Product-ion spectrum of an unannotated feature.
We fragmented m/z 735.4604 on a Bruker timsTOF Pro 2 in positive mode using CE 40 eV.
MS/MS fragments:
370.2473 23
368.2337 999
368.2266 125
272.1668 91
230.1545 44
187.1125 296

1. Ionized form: [2M+H]+
2. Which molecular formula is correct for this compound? C22H29N3O2
3. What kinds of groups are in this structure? amide; benzene ring; morpholine; pyrazole
4. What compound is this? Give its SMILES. C1CCCC(c2ccc(C(=O)N3CCOCC3c3c(C)n[nH]c3C)cc2)C1
